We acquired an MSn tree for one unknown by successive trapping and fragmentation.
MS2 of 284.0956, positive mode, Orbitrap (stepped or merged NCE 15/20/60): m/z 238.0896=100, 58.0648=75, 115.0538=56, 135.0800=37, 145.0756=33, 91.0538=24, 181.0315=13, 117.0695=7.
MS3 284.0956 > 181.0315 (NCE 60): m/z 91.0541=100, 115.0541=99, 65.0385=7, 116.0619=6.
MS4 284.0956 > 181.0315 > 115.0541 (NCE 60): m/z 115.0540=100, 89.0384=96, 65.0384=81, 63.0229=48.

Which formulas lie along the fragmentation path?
C13H18NO4S+ -(C4H9NO2)-> C9H9O2S+ -(H2O2S)-> C9H7+
1. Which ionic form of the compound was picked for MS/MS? [M+H]+
2. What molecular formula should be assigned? C13H17NO4S
3. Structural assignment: CC(C(=O)O)N(C)S(=O)(=O)c1ccc2c(c1)CCC2
